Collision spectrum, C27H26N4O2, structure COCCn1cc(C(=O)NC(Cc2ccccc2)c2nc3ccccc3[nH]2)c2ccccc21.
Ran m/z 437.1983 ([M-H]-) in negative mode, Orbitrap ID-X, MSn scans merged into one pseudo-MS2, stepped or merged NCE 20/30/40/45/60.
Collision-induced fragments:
strong (>30%): 219.0917
medium (5-30%): 117.0454 144.0560 217.0762 437.1956
weak (<5%): 41.9980 141.0454
